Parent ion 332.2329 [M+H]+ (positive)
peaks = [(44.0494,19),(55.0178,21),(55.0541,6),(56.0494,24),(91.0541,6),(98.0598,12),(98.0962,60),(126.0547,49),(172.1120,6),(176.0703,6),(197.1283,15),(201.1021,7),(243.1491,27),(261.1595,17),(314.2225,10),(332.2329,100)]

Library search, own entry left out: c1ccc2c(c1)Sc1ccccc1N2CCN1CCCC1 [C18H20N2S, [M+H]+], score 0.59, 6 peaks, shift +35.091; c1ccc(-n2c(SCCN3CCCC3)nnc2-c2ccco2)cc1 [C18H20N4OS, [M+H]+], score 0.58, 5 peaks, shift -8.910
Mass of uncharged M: 331.2260
Possible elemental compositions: C19H29N3O2 (-1.1 ppm), C14H30ClN7 (+1.5 ppm), C12H29N9S (-3.1 ppm), C16H30FN3O3 (-4.5 ppm); 7 CHNOPSFCl formulas within 5 ppm
Chemical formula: C19H29N3O2
Best-matching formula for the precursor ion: C19H30N3O2+
RDB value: 7
Canonical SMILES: CC(C)c1ccc(NC(=O)CCC(=O)NCCN2CCCC2)cc1
What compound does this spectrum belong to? N~1~-(4-isopropylphenyl)-N~4~-[2-(1-pyrrolidinyl)ethyl]succinamide
MS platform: Orbitrap ID-X, MSn scans merged into one pseudo-MS2
Collision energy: stepped or merged NCE 20/30/40/60
